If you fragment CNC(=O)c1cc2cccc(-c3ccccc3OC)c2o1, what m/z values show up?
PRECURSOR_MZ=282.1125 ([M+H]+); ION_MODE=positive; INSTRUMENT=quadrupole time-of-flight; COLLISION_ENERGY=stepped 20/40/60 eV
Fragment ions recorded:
tall:
152.0625	251.0711
medium:
165.0704	167.0859	180.0576	181.0648	195.0809	197.0965	221.0602	223.0754	282.1131
